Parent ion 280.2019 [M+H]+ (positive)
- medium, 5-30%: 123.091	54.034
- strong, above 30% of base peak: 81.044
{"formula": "C15H25N3O2", "smiles": "C(CC1CCCN(Cc2cnn(C(C)C)c2)C1)C(=O)O", "instrument": "Orbitrap ID-X", "collision_energy": "NCE 60%"}
